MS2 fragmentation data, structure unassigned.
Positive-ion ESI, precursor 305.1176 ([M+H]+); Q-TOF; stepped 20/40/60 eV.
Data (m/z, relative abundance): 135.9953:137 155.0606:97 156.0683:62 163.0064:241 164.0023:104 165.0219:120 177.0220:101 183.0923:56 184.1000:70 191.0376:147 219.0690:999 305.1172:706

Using [M+H]+, the arithmetic 305.1176 - 1.0073 gives 304.1103 Da for M.
Filtering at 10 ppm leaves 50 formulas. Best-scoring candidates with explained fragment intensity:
C15H17ClN4O +4.1 ppm, 100%
C14H17N4O2P +4.6 ppm, 100%
C13H13FN6O2 +6.3 ppm, 100%
Equally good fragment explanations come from C15H17ClN4O and C14H17N4O2P. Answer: C15H17ClN4O, with +4.1 ppm error and RDBE 9.
The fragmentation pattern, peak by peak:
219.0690 C12H12ClN2+, loss of C3H6N2O
191.0376 C10H8ClN2+, loss of C5H10N2O
177.0220 C9H6ClN2+, loss of C6H12N2O
165.0219 C8H6ClN2+, loss of C7H12N2O
163.0064 C8H4ClN2+, loss of C7H14N2O
155.0606 C10H7N2+, loss of C5H11ClN2O
135.9953 C7H3ClN+, loss of C8H15N3O
Substructure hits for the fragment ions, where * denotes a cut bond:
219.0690 *C1CCCN(c2ccc(C#N)c(Cl)c2)C1
135.9953 *c1ccc(C#N)c(Cl)c1
Matched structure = 2-chloro-4-[3-(2-oxoimidazolidin-1-yl)piperidin-1-yl]benzonitrile, C15H17ClN4O, N#Cc1ccc(N2CCCC(N3CCNC3=O)C2)cc1Cl
Isomers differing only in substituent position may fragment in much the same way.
